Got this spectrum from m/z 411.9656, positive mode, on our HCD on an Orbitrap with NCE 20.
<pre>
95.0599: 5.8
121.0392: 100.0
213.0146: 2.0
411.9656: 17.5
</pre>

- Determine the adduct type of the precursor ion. [M+H]+
- What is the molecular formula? C15H15Br2N3O
- For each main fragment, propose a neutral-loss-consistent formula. 121.0392 C6H5N2O+, 95.0599 C5H7N2+
- Class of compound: Benzene and substituted derivatives
- List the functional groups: urea, benzene ring, pyridine, aryl bromide
- Proposed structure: c1(C(C)C)cc(Br)c(NC(=O)Nc2cccnc2)c(Br)c1
